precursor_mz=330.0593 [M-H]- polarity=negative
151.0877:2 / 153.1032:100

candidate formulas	C12H17N3O4S2 (+1.6 ppm), C9H18FN3O5S2 (-1.9 ppm), C15H14ClN5S (+2.2 ppm), C10H19FNO6PS (+3.3 ppm), C11H16ClF2NO6 (+9.5 ppm); 77 CHNOPSFCl formulas within 10 ppm
formula	C12H17N3O4S2
groups	amide, sulfonamide, pyrrolidine, thiazole
smiles	Cc1[nH]c(=O)sc1S(=O)(=O)N1CCCC1C(=O)NC1CC1
instrument	Bruker timsTOF Pro 2
collision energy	40 eV
ccs	170.4
